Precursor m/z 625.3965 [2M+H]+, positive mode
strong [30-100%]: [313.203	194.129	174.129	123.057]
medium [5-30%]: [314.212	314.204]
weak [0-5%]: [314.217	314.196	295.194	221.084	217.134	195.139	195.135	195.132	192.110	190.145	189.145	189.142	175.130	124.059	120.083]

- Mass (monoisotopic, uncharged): 312.1950
- Elemental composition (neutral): C18H24N4O
- Annotated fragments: 313.203 C18H25N4O+, 194.129 C10H16N3O+, 123.057 C6H7N2O+
- Elucidated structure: n1c(C)c(C(=O)N2Cc3ccccc3N(C)CC2CC)cn1C
- Which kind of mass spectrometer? Bruker timsTOF Pro 2
- Collision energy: 40 eV
- CCS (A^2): 237.1
